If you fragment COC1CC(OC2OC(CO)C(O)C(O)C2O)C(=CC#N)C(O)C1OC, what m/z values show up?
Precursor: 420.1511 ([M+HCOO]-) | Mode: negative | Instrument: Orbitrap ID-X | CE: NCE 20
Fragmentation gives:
M/Z	Intensity
44.9976	999
59.0132	33
71.0132	39
89.0238	82
101.0238	44
113.0237	31
119.0342	34
132.0447	46
143.0342	22
161.0447	115
162.0551	432
179.0552	70
194.0812	33
292.0817	46
420.1504	36
